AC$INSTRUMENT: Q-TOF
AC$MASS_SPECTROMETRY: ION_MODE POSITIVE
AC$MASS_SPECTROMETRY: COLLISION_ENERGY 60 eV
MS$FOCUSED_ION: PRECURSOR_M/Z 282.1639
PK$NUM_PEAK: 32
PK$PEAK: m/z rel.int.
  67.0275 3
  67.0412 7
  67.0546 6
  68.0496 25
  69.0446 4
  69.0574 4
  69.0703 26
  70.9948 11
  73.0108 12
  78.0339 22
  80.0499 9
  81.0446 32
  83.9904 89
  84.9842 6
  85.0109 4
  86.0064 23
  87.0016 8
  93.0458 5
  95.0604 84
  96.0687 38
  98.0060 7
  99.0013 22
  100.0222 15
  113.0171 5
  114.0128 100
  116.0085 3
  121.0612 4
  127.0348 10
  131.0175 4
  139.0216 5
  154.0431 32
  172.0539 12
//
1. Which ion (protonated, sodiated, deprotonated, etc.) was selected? [M+H]+
2. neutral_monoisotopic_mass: 281.1562
3. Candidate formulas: C14H23N3OS (+1.6 ppm), C9H18F3N7 (-3.4 ppm), C12H25FNO3P (+3.6 ppm), C16H24ClNO (+7.0 ppm), C7H20FN9S (+7.1 ppm); 15 CHNOPSFCl formulas within 10 ppm
4. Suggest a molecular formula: C14H23N3OS
5. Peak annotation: 172.0539 C6H10N3OS+, 154.0431 C6H8N3S+, 114.0128 C3H4N3S+, 73.0108 C3H5S+, 69.0703 C5H9+
6. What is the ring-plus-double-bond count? 5
7. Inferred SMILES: n1(C2CC2)c(CO)nnc1SCC1CCCCCC1
